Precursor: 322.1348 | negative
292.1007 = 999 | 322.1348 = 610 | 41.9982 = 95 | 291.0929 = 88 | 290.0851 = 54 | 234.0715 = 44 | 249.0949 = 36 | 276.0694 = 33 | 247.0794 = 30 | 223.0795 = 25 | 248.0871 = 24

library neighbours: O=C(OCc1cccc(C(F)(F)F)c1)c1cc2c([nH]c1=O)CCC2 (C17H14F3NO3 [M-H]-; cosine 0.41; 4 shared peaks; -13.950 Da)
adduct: [M-H]-
formula: C19H18FN3O
diagnostic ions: 41.9982 = cyanate
class: Indoles
smiles: CNCc1ccc(-c2[nH]c3cc(F)cc4c3c2CCNC4=O)cc1
name: Rucaparib
instrument: Orbitrap ID-X, MSn scans merged into one pseudo-MS2
collision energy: NCE 20/40/45/60 merged
